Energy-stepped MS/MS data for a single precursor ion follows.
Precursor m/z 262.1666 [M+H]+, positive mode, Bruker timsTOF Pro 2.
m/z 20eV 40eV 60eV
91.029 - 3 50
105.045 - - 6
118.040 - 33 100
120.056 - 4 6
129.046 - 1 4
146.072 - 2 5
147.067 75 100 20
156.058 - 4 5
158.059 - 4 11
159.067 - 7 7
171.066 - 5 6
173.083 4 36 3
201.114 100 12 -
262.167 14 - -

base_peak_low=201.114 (C11H13N4+); base_peak_high=118.040 (C6H4N3+)
What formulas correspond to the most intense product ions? 201.114 C11H13N4+; 173.083 C9H9N4+; 147.067 C7H7N4+; 118.040 C6H4N3+; 91.029 C5H3N2+. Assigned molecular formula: C13H19N5O. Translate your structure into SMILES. N#Cc1ccc(N2CCC(NCCO)CC2)nc1N. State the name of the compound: 2-amino-6-{4-[(2-hydroxyethyl)amino]piperidin-1-yl}pyridine-3-carbonitrile.
